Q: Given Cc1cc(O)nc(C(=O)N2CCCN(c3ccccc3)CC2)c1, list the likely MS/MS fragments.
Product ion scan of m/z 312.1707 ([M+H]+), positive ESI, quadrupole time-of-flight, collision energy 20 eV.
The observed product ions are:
108.045 3 C6H6NO+
132.081 3 C9H10N+
134.097 6 C9H12N+
136.040 7 C7H6NO2+
165.067 11 C8H9N2O2+
175.124 4 C11H15N2+
179.082 3 C9H11N2O2+
191.082 7 C10H11N2O2+
193.098 93 C10H13N2O2+
219.113 72 C12H15N2O2+
269.129 6 C16H17N2O2+
312.172 100 C18H22N3O2+
